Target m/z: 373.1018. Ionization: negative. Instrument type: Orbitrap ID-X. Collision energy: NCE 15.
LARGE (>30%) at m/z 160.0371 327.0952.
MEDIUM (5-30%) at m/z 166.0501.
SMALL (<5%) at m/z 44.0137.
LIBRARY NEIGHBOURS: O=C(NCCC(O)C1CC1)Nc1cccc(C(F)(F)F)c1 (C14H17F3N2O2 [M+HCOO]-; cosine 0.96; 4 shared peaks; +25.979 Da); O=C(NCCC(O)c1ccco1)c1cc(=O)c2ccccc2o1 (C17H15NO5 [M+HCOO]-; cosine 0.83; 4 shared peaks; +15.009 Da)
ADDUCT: [M+HCOO]-
CANDIDATE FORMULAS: C10H21N2O8P (+0.1 ppm), C15H15F3N2O3 (+0.4 ppm), C12H20Cl2F2N4 (+0.9 ppm); 36 CHNOPSFCl formulas within 5 ppm
FORMULA: C15H15F3N2O3
FRAGMENTS: 327.0952 C15H14F3N2O3-
NEUTRAL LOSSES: CH2O2 (formic acid from the adduct) to 327.0952
SMILES: O=C(NCCC(O)c1ccco1)Nc1ccc(C(F)(F)F)cc1
